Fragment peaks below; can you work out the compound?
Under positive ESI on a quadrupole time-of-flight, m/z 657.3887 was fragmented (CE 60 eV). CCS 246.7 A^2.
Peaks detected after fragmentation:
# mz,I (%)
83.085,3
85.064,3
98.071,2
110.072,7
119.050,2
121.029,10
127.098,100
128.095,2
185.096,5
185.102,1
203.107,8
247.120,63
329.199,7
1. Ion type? [2M+H]+
2. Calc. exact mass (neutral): 328.1899
3. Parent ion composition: C36H49N8O4+
4. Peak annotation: 247.120 C12H15N4O2+, 127.098 C5H11N4+, 121.029 C7H5O2+
5. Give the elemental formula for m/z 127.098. C5H11N4+
6. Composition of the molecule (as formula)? C18H24N4O2
7. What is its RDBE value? 9
8. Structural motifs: amide; benzene ring
9. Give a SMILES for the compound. Cc1nnc(CNC(=O)c2ccccc2OC2CCCCC2)n1C
